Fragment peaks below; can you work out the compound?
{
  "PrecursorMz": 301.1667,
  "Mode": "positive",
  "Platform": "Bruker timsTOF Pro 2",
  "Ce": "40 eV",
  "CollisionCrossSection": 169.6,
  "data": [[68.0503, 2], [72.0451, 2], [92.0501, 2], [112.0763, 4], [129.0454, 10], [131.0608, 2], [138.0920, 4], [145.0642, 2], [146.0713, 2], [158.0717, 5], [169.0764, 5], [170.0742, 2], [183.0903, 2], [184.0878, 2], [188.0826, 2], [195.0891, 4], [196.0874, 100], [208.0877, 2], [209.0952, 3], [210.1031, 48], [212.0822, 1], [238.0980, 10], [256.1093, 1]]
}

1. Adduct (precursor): [M+H]+
2. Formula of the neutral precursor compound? C16H20N4O2
3. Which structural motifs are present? amide; alcohol; aniline nitrogen; benzene ring; pyrrolidine; pyrimidine
4. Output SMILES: CN(C)C(=O)CC1CN(c2ncc3ccccc3n2)CC1O
